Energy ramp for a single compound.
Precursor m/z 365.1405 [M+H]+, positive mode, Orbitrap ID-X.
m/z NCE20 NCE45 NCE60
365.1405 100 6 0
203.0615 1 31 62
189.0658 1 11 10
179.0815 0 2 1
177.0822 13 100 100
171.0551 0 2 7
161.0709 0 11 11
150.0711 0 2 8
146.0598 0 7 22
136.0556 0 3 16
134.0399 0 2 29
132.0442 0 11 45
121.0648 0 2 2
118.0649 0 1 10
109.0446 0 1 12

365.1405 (C20H18FN4O2+) dominates at low energy and 177.0822 (C10H10FN2+) at high energy.
Q: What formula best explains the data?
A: C20H17FN4O2
Q: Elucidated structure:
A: Cn1nc(-c2ccc(F)cc2)cc1C(=O)Nc1ccc2c(c1)C(=O)NCC2
